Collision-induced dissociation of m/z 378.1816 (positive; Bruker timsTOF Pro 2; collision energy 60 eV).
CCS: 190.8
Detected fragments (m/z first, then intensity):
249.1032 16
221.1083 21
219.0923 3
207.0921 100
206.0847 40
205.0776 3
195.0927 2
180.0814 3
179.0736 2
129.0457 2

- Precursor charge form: [M+H]+
- Molecular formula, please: C22H23N3O3
- Putative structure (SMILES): O=C(O)C1CCCN(C(=O)CCc2nc3ccccc3n2-c2ccccc2)C1
